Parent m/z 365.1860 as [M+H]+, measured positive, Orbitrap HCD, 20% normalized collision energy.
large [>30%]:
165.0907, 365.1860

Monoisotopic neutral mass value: 364.1787. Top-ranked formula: C22H24N2O3. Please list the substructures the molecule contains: methoxy; benzene ring; pyrimidine. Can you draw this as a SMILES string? COc1ccc(CCn2c(C)nc(=O)c(-c3ccccc3)c2C)cc1OC.
